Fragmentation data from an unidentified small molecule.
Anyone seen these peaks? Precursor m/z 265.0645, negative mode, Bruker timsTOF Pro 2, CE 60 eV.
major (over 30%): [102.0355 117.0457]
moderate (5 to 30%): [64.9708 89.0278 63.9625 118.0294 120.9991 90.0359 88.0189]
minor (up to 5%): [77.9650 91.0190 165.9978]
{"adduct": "[M-H]-", "precursor_ion": "C12H13N2O3S-", "fragments": "120.9991 C6H3NS-, 102.0355 C7H4N-, 77.9650 NO2S-, 64.9708 HO2S-, 63.9625 O2S-", "formula": "C12H14N2O3S", "rdbe": "7", "groups": "nitrile; sulfonamide; benzene ring", "smiles": "N#Cc1cccc(S(=O)(=O)NCC2CCOC2)c1"}
